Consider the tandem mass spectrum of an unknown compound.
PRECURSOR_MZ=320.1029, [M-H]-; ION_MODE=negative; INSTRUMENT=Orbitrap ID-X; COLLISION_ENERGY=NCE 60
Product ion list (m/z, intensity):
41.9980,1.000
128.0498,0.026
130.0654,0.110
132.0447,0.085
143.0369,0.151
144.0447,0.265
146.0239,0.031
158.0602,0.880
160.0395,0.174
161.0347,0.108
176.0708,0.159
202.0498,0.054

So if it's [M-H]-, the molecule itself is 320.1029 + 1.0073 = 321.1102 Da.
Candidate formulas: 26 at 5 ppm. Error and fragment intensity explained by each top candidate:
C12H16N7O2P -0.4 ppm, 98%
C13H15F4N3O2 +0.4 ppm, 98%
C11H12FN9O2 +1.2 ppm, 98%
C18H15N3O3 -3.6 ppm, 100%
C9H17FN7O3P -4.0 ppm, 100%
Rather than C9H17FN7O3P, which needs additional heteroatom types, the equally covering C18H15N3O3 is selected (-3.6 ppm, RDBE 13).
Breaking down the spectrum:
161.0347 C8H5N2O2-, loss of C10H9NO
158.0602 C10H8NO-, loss of C8H6N2O2
144.0447 C9H6NO-, loss of C9H8N2O2
143.0369 C9H5NO-, loss of C9H9N2O2
132.0447 C8H6NO-, loss of C10H8N2O2
130.0654 C9H8N-, loss of C9H6N2O3
41.9980 CNO-, loss of C17H14N2O2; cyanate
Cleaved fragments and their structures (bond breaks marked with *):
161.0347 *C(=O)Nc1ccc(C(N)=O)cc1
158.0602 *c1cc(=O)n(C)c2ccccc12
144.0447 *c1cc(=O)n(*)c2ccccc12
143.0369 *c1cc(=O)n(*)c2ccccc12
Which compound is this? N-(4-carbamoylphenyl)-1-methyl-2-oxo-1,2-dihydroquinoline-4-carboxamide, C18H15N3O3, SMILES Cn1c(=O)cc(C(=O)Nc2ccc(C(N)=O)cc2)c2ccccc21.
